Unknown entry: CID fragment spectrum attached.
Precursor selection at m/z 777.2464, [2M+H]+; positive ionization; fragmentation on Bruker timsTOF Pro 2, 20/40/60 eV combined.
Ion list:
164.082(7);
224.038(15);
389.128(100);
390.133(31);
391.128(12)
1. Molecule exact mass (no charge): 388.1205
2. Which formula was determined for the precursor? C36H41N8O8S2+
3. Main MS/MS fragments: 389.128 C18H21N4O4S+, 224.038 C10H10NO3S+, 164.082 C8H10N3O+
4. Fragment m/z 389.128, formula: C18H21N4O4S+
5. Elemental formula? C18H20N4O4S
6. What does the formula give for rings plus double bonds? 11
7. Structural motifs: lactam, sulfonamide, benzene ring, pyrimidine
8. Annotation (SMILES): c12c(ncn(C)c1=O)CN(S(=O)(=O)c1ccc(N3CCCC3=O)cc1)CC2
